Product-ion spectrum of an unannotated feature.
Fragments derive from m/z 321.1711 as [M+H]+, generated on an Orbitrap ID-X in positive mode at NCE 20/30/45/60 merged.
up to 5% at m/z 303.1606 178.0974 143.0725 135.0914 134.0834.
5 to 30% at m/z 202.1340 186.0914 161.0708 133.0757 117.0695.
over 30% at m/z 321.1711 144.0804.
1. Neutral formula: C19H20N4O
2. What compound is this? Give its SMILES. O=C(NCCc1c[nH]c2ccccc12)c1ncnc2c1CCCC2
